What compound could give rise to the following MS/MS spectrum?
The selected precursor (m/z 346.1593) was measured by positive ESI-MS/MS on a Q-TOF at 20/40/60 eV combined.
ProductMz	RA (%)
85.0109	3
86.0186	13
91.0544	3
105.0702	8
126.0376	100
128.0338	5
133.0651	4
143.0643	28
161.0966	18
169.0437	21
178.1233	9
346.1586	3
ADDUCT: [M+H]+
FORMULA: C18H23N3O2S
RDBE: 9
GROUPS: methoxy; urea; benzene ring; thiazole
SMILES: COc1ccccc1C1(CNC(=O)NCc2nc(C)c(C)s2)CC1
